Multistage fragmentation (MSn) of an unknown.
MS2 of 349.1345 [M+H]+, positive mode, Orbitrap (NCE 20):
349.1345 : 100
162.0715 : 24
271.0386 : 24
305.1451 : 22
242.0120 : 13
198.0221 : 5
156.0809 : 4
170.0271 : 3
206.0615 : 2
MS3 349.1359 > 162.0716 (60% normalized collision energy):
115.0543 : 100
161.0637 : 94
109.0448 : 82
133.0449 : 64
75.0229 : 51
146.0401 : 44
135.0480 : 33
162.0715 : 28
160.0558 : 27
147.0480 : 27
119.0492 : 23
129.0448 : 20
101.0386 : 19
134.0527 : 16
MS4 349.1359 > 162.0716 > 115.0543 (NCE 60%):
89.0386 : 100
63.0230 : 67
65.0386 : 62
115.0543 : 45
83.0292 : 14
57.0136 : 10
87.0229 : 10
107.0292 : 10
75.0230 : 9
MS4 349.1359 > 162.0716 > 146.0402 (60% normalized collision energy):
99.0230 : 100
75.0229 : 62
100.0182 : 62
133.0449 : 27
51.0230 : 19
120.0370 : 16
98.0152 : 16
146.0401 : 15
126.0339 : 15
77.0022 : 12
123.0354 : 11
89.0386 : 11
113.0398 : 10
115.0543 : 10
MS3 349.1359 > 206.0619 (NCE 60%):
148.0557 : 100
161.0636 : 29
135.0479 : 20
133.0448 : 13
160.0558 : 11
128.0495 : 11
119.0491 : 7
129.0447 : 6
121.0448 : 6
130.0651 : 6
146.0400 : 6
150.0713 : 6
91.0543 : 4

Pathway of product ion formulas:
C21H18FN2O2+ -(C11H9NO2)-> C10H9FN+ -(CH2FN)-> C9H7+
C21H18FN2O2+ -(C11H9NO2)-> C10H9FN+ -(CH4)-> C9H5FN+
C21H18FN2O2+ -(C10H9N)-> C11H9FNO2+
- Proposed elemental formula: C21H17FN2O2
- What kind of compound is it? Organoheterocyclic compounds > Indoles and derivatives > Indolyl carboxylic acids and derivatives
- Structural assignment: c1c(F)ccc2c1c(Cc1ccc3ccccc3n1)c(C)n2CC(=O)O
